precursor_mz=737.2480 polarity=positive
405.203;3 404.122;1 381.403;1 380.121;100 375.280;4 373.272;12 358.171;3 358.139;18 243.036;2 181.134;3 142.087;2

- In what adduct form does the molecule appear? [2M+Na]+
- What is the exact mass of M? 357.1300
- Suggest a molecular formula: C16H18F3N3O3
- Ion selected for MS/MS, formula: C32H36F6N6NaO6+
- Total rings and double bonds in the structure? 8
- Which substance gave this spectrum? N-methyl-2-oxo-N-[(oxolan-2-yl)methyl]-1-(2,2,2-trifluoroethyl)-2,3-dihydro-1H-1,3-benzodiazole-5-carboxamide
- Structural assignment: CN(CC1CCCO1)C(=O)c1ccc2c(c1)[nH]c(=O)n2CC(F)(F)F
- Instrument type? Bruker timsTOF Pro 2
- Which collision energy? 20/40/60 eV combined
- Collision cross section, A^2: 256.6
